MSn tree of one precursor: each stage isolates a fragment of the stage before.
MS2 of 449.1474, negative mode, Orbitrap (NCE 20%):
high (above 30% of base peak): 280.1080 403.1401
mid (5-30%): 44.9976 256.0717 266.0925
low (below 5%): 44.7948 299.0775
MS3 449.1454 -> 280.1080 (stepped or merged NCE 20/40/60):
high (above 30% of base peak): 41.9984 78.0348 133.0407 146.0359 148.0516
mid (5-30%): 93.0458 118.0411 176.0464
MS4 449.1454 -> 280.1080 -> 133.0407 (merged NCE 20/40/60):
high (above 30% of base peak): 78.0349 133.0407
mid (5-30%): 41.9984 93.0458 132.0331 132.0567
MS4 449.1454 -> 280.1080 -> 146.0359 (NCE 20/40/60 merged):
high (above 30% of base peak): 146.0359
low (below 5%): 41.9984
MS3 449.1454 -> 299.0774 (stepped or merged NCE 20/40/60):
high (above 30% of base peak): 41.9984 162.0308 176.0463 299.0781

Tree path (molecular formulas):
C23H21N4O6- -(C7H7NO4)-> C16H14N3O2- -(C9H10O)-> C7H4N3O-
C23H21N4O6- -(C9H10O2)-> C14H11N4O4-
1. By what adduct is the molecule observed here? [M+HCOO]-
2. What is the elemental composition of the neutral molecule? C22H20N4O4
3. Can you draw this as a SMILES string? c1ccoc1CNC(=O)Cn1c(=O)n(CCc2ccccc2)c(=O)c2ncccc21
